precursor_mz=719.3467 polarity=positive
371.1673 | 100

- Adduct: [2M+Na]+
- Neutral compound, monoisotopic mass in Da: 348.1773
- Formula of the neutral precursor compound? C15H23F3N4O2
- Instrument: Bruker timsTOF Pro 2
- Collision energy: 20 eV
- Collision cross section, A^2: 261.5
